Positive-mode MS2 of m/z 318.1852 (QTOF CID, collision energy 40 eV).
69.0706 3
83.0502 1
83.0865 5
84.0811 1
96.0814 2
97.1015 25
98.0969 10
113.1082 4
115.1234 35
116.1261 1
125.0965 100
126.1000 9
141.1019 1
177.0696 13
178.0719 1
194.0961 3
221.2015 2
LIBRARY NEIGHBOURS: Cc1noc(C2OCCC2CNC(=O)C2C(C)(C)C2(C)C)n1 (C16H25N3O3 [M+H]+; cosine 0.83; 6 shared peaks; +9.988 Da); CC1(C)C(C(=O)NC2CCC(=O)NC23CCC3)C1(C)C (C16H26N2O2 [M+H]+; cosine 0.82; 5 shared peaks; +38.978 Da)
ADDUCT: [M+H]+
FORMULA: C14H27N3O3S
SMILES: CC1(C)C(C(=O)N2CCCC(CNS(N)(=O)=O)C2)C1(C)C
